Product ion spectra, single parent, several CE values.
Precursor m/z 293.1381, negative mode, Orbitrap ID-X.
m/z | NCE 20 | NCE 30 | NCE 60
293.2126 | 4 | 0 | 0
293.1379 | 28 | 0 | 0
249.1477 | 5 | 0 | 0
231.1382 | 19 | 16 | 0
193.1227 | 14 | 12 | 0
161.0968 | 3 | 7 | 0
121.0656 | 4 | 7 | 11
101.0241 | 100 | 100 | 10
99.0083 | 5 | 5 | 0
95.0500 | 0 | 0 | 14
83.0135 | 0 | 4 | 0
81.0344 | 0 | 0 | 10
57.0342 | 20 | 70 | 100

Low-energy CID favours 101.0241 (C4H5O3-), whereas high-energy CID favours 57.0342 (C3H5O-).
Which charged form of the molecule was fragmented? [M-H]-
Formula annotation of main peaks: 231.1382 C15H19O2-, 193.1227 C12H17O2-, 121.0656 C8H9O-, 101.0241 C4H5O3-, 95.0500 C6H7O-, 81.0344 C5H5O-, 57.0342 C3H5O-
Assigned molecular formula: C16H22O5
Chemotaxonomic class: Lipids and lipid-like molecules > Fatty Acyls > Fatty acids and conjugates
Biosynthetic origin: Fatty acids / Eicosanoids
Resolved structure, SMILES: CC(=O)CCCC=CC1CC(=O)CC1C(O)C=CC(=O)O
Name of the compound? (E)-4-hydroxy-4-[4-oxo-2-[(E)-6-oxohept-1-enyl]cyclopentyl]but-2-enoic acid
